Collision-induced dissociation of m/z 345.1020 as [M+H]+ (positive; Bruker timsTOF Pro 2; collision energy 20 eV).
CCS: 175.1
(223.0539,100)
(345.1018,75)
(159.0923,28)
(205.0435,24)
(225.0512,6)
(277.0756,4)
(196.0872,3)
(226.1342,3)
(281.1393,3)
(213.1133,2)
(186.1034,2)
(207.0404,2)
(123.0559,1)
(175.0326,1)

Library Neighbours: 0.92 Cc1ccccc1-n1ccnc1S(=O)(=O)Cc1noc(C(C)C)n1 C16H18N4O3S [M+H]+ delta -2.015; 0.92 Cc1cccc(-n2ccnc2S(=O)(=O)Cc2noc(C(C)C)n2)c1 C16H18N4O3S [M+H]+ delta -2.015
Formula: C16H16N4O3S
Name: 5-cyclopropyl-3-({[1-(2-methylphenyl)-1H-imidazol-2-yl]sulfonyl}methyl)-1,2,4-oxadiazole
Smiles: Cc1ccccc1-n1ccnc1S(=O)(=O)Cc1noc(C2CC2)n1
